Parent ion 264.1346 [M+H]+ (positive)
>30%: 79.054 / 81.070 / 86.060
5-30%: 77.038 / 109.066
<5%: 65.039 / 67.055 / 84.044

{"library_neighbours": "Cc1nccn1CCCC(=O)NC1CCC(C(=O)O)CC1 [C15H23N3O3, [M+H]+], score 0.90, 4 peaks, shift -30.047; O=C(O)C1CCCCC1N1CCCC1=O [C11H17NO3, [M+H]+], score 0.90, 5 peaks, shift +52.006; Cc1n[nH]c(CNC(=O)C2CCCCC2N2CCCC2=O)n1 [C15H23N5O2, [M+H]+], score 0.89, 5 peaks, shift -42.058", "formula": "C13H17N3O3", "smiles": "C1OCCN(C(=O)C2CC2C2CC2)C1c1ncon1", "instrument": "Bruker timsTOF Pro 2", "collision_energy": "40 eV", "ccs": "156.2"}
